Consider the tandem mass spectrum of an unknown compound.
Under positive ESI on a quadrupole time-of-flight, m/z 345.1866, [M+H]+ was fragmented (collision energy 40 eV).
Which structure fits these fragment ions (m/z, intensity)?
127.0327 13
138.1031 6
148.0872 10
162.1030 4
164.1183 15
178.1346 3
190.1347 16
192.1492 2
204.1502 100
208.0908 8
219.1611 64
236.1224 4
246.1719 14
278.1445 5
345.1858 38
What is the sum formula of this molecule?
C17H24N6S
Which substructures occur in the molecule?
aniline nitrogen, piperidine
Canonical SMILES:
C1CCc2nnc(C3CCCN(c4nc(C5CC5)ns4)C3)n2CC1
